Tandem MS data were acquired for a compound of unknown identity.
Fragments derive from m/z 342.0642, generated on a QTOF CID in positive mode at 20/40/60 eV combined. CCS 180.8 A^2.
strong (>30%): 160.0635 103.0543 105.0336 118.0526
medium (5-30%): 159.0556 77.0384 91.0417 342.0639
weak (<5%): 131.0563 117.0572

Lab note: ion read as [M+H]+, so M = 342.0642 - 1.0073 = 341.0569 Da.
Accurate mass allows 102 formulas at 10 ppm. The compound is C17H12ClN3O3 (+0.6 ppm, 13 rings plus double bonds).
Consistent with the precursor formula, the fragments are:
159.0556 C9H7N2O+, loss of C8H6ClNO2
118.0526 C7H6N2+, loss of C10H7ClNO3
117.0572 C8H7N+, loss of C9H6ClN2O3
105.0336 C7H5O+, loss of C10H8ClN3O2
77.0384 C6H5+, loss of C11H8ClN3O3; phenyl
Assigned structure c1c(C#N)cc(Cl)c(OCc2nnc(-c3ccccc3)o2)c1OC; molecular formula C17H12ClN3O3.
